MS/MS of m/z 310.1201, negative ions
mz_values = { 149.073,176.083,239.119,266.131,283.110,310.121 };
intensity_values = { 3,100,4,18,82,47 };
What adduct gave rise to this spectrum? [M-H]-. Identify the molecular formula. C17H17N3O3. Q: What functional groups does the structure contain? carboxylic acid; nitrile; benzene ring. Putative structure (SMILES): CCc1nn(Cc2cccc(C(=O)O)c2)c(=O)c(C#N)c1CC. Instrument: Bruker timsTOF Pro 2. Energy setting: 20 eV. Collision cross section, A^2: 180.8.
